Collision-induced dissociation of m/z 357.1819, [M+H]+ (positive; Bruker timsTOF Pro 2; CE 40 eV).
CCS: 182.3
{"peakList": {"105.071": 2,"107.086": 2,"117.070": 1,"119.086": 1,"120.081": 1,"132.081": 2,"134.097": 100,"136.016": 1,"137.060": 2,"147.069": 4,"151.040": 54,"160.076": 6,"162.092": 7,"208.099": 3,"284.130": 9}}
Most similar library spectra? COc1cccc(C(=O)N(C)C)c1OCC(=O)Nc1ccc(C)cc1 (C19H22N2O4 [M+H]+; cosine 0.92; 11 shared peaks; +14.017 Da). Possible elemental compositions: C13H30ClN4O3P (+0.6 ppm), C20H24N2O4 (+2.9 ppm), C20H24F4O (-4.8 ppm), C15H22F2N6O2 (-7.3 ppm); 58 CHNOPSFCl formulas within 10 ppm. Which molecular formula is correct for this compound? C20H24N2O4. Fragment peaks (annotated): 284.130 C17H18NO3+; 208.099 C11H14NO3+; 162.092 C10H12NO+; 160.076 C10H10NO+; 151.040 C8H7O3+; 147.069 C9H9NO+; 134.097 C9H12N+. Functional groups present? amide, methoxy, benzene ring. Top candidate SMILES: COc1cccc(C(=O)N(C)C)c1OCC(=O)Nc1ccc(C)cc1C. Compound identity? 2-{[(2,4-dimethylphenyl)carbamoyl]methoxy}-3-methoxy-N,N-dimethylbenzamide.
